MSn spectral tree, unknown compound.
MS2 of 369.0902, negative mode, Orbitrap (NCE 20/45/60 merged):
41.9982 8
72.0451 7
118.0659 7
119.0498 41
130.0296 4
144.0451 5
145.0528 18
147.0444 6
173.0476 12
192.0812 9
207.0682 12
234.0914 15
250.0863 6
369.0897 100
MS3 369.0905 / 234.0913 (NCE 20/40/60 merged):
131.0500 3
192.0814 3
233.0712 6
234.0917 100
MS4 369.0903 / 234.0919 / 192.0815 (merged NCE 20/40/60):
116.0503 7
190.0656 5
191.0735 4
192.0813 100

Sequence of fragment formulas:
C19H17N2O4S-, minus C3H5NO3S gives C16H12NO-, minus C2H2O gives C14H10N-
{"adduct": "[M-H]-", "formula": "C19H18N2O4S", "name": "Parecoxib", "smiles": "CCC(=O)NS(=O)(=O)c1ccc(-c2c(-c3ccccc3)noc2C)cc1"}
